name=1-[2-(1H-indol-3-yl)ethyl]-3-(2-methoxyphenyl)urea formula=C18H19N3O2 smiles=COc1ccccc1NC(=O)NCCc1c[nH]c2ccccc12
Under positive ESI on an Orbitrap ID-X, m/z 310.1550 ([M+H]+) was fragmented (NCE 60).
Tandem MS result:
92.0490:2 / 109.0518:26 / 117.0695:10 / 124.0753:20 /
132.0804:3 / 143.0726:5 / 144.0803:100 / 155.0599:2
